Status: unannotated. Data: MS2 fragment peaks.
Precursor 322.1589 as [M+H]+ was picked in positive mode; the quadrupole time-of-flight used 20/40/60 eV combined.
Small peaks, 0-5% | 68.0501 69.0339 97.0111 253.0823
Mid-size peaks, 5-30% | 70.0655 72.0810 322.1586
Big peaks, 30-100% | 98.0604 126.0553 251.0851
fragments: 251.0851 C12H15N2O2S+, 126.0553 C6H8NO2+, 98.0604 C5H8NO+
formula: C16H23N3O2S
name: 2-(2-oxopyrrolidin-1-yl)-N-[2-(pyrrolidin-1-yl)-2-(thiophen-2-yl)ethyl]acetamide
smiles: O=C(CN1CCCC1=O)NCC(c1cccs1)N1CCCC1
